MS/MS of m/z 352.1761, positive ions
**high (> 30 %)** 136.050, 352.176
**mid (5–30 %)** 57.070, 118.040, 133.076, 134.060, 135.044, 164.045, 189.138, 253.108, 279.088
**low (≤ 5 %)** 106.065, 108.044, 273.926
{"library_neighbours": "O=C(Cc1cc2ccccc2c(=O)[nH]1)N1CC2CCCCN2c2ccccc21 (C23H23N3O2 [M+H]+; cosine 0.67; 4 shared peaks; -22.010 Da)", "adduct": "[M+H]+", "formula": "C19H21N5O2", "precursor_ion": "C19H22N5O2+", "diagnostic_ions": "57.070 = butyl cation", "smiles": "Cc1cc(C(=O)NCC(C)C)ccc1NC(=O)c1ccc2[nH]ncc2n1", "instrument": "Orbitrap ID-X", "collision_energy": "merged NCE 15/20/30/60"}
